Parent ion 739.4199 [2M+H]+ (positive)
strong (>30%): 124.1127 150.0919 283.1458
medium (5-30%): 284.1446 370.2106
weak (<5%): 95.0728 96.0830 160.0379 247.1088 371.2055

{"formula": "C21H27N3O3", "fragments": "370.2106 C21H28N3O3+; 283.1458 C17H19N2O2+; 150.0919 C9H12NO+; 124.1127 C8H14N+", "smiles": "CCn1c(C)cc(C(=O)Nc2cccc(C(=O)N3CCOCC3)c2C)c1C", "instrument": "Bruker timsTOF Pro 2", "collision_energy": "60 eV", "ccs": "285.3"}
